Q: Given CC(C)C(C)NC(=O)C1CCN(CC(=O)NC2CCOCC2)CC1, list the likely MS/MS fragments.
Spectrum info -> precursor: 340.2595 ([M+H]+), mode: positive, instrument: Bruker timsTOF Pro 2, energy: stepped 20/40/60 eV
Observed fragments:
strong (>30%): 211.1816 [C12H23N2O+] 340.2605 [C18H34N3O3+]
medium (5-30%): 96.0818 [C6H10N+] 112.0768 [C6H10NO+] 124.0771 [C7H10NO+] 126.0922 [C7H12NO+] 253.1559 [C13H21N2O3+]
weak (<5%): 98.0612 [C5H8NO+] 123.0927 [C7H11N2+] 168.1392 [C10H18NO+] 225.1609 [C12H21N2O2+]
Ion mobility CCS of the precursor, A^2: 195.5
